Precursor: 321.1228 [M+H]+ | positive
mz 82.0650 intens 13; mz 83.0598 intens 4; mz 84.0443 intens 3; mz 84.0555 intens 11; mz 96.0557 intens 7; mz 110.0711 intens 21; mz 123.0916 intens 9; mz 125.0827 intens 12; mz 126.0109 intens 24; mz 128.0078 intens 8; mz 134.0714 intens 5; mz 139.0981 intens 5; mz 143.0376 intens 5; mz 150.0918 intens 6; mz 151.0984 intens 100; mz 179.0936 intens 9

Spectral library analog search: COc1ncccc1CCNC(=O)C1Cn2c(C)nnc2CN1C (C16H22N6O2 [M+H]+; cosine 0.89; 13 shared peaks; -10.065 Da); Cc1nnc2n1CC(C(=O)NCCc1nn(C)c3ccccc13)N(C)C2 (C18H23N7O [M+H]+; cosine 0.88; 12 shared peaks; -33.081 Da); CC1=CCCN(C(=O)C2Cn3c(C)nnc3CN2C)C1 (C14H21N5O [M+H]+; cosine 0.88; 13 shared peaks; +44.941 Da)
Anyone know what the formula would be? C14H17ClN6O
Looking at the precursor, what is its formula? C14H18ClN6O+
Structure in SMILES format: Cc1nnc2n1CC(C(=O)NCc1ccc(Cl)cn1)N(C)C2
Which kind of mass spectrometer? Bruker timsTOF Pro 2
Energy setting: 40 eV
Collision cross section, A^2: 174.7
